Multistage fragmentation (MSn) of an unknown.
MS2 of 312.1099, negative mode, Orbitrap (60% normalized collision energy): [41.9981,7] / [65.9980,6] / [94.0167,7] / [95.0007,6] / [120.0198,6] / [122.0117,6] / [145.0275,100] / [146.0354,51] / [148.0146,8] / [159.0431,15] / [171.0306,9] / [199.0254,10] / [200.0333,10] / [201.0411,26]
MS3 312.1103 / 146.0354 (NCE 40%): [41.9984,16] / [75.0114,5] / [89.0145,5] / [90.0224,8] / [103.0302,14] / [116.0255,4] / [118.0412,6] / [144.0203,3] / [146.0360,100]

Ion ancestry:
C15H14N5O3-, minus C8H10N2O2 gives C7H4N3O-
ADDUCT: [M-H]-
FORMULA: C15H15N5O3
SMILES: O=C(c1cc2c(=O)nc[nH]c2cn1)N1CCN(C2CC2)C(=O)C1
NAME: 1-cyclopropyl-4-{4-oxo-3H,4H-pyrido[3,4-d]pyrimidine-6-carbonyl}piperazin-2-one
